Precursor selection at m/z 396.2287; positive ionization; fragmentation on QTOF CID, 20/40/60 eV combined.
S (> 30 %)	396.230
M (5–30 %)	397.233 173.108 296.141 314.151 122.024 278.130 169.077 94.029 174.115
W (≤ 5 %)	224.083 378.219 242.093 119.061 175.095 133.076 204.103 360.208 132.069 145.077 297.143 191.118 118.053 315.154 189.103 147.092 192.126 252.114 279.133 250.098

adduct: [M+H]+
formula: C23H29N3O3
smiles: O=C(Nc1ccccc1N1CCC(O)CC1)c1ccnc(OC2CCCCC2)c1
